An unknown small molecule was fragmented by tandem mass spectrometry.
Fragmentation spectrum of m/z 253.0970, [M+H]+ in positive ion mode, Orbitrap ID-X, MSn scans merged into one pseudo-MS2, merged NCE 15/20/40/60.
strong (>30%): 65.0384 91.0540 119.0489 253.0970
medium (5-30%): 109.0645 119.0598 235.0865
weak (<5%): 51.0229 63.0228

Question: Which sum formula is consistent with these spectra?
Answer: C15H12N2O2
Question: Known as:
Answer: BAMB-4
Question: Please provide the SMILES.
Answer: Cc1ccc(C(=O)Nc2noc3ccccc23)cc1
